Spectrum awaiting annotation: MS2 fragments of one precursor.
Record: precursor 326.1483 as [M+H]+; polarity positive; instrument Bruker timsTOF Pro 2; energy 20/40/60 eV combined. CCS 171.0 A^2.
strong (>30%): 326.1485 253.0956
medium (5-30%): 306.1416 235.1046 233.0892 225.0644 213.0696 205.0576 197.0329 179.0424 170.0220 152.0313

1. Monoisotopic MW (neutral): 325.1402
2. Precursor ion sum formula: C16H19F3N3O+
3. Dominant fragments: 306.1416 C16H18F2N3O+; 253.0956 C13H12F3N2+; 235.1046 C13H13F2N2+; 225.0644 C11H8F3N2+; 205.0576 C11H7F2N2+; 197.0329 C9H4F3N2+; 170.0220 C8H3F3N+
4. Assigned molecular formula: C16H18F3N3O
5. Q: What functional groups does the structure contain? amide, aniline nitrogen, nitrile, benzene ring, piperidine, trifluoromethyl
6. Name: 1-[4-cyano-2-(trifluoromethyl)phenyl]-N-ethylpiperidine-3-carboxamide
7. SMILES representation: CCNC(=O)C1CCCN(c2ccc(C#N)cc2C(F)(F)F)C1
